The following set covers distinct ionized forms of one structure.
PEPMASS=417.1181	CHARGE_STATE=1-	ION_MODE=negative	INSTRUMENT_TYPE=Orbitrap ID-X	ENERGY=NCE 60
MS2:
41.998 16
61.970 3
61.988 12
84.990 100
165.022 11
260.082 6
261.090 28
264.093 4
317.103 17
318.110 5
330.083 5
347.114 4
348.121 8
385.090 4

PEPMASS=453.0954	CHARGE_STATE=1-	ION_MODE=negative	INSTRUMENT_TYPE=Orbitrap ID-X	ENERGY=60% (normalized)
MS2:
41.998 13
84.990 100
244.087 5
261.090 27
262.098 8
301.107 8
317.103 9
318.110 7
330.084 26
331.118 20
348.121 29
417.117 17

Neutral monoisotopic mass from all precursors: 418.1254 from 417.1181 as [M-H]-, 418.1260 from 453.0954 as [M+Cl]-.
Q: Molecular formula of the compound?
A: C20H17F3N4O3
Q: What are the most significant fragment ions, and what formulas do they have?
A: from the [M+Cl]- precursor, 417.117 C20H16F3N4O3-, 331.118 C17H14F3N4-, 262.098 C16H12N3O-, 84.990 CF3O-, 41.998 CNO-
Q: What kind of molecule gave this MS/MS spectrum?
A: Diazines / Pyrimidines and pyrimidine derivatives
Q: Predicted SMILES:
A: O=C(NCCO)c1cccc(-c2cc(Nc3ccc(OC(F)(F)F)cc3)ncn2)c1
Q: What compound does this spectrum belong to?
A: GNF-5
